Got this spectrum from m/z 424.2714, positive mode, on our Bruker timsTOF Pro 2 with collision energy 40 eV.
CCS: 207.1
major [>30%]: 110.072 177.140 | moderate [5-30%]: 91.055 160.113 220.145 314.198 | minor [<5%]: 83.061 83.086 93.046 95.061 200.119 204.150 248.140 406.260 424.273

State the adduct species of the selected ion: [M+H]+. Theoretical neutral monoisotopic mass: 423.2634. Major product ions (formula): 314.198 C17H24N5O+, 220.145 C12H18N3O+, 177.140 C11H17N2+, 160.113 C11H14N+, 110.072 C5H8N3+. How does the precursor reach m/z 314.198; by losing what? C7H10O. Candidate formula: C24H33N5O2. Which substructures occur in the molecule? amide; tertiary amine; benzene ring; pyrrolidine; imidazole. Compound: N-(1-benzylpyrrolidin-3-yl)-2-(cyclohexylformamido)-3-(1H-imidazol-4-yl)propanamide. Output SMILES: O=C(NC(Cc1c[nH]cn1)C(=O)NC1CCN(Cc2ccccc2)C1)C1CCCCC1.
